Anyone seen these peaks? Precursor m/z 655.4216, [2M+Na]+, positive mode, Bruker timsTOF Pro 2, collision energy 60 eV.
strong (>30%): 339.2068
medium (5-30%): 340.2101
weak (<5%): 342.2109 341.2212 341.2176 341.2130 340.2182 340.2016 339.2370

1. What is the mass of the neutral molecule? 316.2151
2. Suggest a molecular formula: C19H28N2O2
